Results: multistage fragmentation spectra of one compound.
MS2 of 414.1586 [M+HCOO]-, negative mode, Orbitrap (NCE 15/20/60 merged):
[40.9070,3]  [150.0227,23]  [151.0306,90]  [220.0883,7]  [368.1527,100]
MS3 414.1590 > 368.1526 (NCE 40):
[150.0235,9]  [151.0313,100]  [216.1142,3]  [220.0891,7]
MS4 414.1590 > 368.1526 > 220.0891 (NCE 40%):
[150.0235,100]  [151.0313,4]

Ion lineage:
C20H21FN5O4- -(CH2O2)-> C19H19FN5O2- -(C8H8N2O)-> C11H11FN3O-
{"formula": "C19H20FN5O2", "smiles": "O=C(c1n[nH]c2c1CCCC2)N1CCC(Nc2nc3c(F)cccc3o2)C1"}
